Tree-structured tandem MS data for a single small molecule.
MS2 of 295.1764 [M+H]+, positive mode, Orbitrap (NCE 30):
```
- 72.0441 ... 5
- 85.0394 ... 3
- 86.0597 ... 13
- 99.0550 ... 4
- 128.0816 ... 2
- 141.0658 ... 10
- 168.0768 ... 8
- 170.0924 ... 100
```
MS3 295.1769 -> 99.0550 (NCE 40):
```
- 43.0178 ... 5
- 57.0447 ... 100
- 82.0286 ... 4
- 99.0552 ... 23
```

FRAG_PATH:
C14H23N4O3+ -(C10H16N2O2)-> C4H7N2O+
Question: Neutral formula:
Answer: C14H22N4O3
Question: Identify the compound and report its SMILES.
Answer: Cc1nnc(C2CN(C(=O)NCC3CCCC3)CCO2)o1
